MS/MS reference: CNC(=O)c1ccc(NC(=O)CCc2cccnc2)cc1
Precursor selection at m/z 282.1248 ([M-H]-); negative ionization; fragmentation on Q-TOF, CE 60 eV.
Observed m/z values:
strong (>30%): 92.051 [C6H6N-]
medium (5-30%): 117.045 [C7H5N2-] 132.045 [C8H6NO-] 189.067 [C10H9N2O2-]
weak (<5%): 131.061 [C8H7N2-] 149.071 [C8H9N2O-]
Collision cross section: 174.8
